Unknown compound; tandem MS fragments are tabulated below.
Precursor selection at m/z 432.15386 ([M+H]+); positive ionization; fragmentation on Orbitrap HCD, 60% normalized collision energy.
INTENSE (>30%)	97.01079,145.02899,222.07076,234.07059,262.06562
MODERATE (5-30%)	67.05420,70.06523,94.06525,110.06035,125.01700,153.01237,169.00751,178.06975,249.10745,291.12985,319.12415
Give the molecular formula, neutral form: C20H25N5O2S2. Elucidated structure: O=C(CSc1ccc(N2CCCC(C(=O)NC3CC3)C2)nn1)NCc1cccs1. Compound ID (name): N-CYCLOPROPYL-1-{6-[({[(THIOPHEN-2-YL)METHYL]CARBAMOYL}METHYL)SULFANYL]PYRIDAZIN-3-YL}PIPERIDINE-3-CARBOXAMIDE.
